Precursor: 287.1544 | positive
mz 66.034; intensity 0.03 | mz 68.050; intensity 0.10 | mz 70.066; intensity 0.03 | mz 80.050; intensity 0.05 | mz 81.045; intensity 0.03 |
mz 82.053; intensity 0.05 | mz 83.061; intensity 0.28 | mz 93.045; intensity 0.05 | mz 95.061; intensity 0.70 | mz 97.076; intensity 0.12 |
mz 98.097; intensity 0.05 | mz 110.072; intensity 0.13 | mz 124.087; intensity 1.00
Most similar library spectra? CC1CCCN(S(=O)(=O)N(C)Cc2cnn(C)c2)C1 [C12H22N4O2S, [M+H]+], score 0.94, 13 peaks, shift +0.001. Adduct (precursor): [M+H]+. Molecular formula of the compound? C12H22N4O2S. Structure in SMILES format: CN(Cc1cnn(C)c1)S(=O)(=O)N1CCCCCC1. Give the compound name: N-methyl-N-[(1-methyl-1H-pyrazol-4-yl)methyl]azepane-1-sulfonamide. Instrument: Bruker timsTOF Pro 2. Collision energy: 60 eV. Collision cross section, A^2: 169.7.
